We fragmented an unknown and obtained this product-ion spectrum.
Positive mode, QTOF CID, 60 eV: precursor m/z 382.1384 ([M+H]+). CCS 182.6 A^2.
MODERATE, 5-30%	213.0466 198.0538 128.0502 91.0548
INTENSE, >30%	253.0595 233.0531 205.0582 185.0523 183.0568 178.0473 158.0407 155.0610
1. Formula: C18H18F3N3O3
2. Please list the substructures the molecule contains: carboxylic acid, amide, benzene ring, pyrrolidine, pyrazole, trifluoromethyl
3. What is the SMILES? Cc1ccccc1-n1ncc(C(=O)N2CCC(C)(C(=O)O)C2)c1C(F)(F)F
